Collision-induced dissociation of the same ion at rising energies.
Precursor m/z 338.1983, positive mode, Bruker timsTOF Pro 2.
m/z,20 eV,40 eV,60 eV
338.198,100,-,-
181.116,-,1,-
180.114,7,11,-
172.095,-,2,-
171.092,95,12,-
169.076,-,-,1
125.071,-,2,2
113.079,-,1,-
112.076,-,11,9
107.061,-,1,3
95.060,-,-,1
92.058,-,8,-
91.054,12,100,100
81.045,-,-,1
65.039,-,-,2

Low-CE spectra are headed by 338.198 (C19H24N5O+); high-CE spectra are headed by 91.054 (C7H7+).
ADDUCT	[M+H]+
FRAGMENTS	180.114 C9H14N3O+; 171.092 C11H11N2+; 112.076 C6H10NO+; 91.054 C7H7+
FORMULA	C19H23N5O
NAME	4-[(1-benzyl-1H-imidazol-2-yl)methyl]-2-[(1H-pyrazol-1-yl)methyl]morpholine
SMILES	c1ccc(Cn2ccnc2CN2CCOC(Cn3cccn3)C2)cc1
